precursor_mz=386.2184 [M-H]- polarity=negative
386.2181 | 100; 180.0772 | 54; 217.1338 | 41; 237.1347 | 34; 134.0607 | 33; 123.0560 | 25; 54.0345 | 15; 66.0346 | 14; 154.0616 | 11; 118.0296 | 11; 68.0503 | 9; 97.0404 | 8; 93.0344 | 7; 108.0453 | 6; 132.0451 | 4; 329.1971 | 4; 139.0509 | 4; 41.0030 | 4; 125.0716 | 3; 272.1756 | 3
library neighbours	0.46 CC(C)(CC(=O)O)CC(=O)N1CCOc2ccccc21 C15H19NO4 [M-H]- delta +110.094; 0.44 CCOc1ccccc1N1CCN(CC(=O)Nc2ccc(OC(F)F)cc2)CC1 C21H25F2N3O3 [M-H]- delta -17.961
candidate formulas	C15H29F4N5O2 (-0.2 ppm), C20H32ClF2N3 (+1.0 ppm), C16H33F3N3O2P (-1.5 ppm), C17H33ClF3N3O (-1.9 ppm), C20H29N5O3 (-3.5 ppm); 24 CHNOPSFCl formulas within 5 ppm
formula	C20H29N5O3
fragments	237.1347 C11H17N4O2-, 217.1338 C13H17N2O-, 180.0772 C8H10N3O2-, 134.0607 C8H8NO-, 123.0560 C6H7N2O-
class	Diazinanes / Piperazines
smiles	c1ccc(OC)c(N2CCN(CCCNc3cc(=O)n(C)c(=O)n3C)CC2)c1
name	urapidil
instrument	Orbitrap ID-X, MSn scans merged into one pseudo-MS2
collision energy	merged NCE 20/40/45/60
